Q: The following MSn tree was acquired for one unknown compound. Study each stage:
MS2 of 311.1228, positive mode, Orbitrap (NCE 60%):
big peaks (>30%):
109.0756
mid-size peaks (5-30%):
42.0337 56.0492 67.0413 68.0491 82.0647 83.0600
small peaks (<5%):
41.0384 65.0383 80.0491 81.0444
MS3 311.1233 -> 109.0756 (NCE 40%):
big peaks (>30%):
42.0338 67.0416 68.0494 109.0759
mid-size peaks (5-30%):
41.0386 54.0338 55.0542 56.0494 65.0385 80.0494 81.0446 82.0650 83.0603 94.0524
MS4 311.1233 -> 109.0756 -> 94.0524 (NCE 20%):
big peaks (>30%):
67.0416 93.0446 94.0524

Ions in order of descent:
C13H14F3N6+ -(C7H5F3N4)-> C6H9N2+ -(CH3)-> C5H6N2+
1. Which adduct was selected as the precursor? [M+H]+
2. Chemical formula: C13H13F3N6
3. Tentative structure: Cn1cc(CCNc2nccn3nc(C(F)(F)F)cc23)cn1
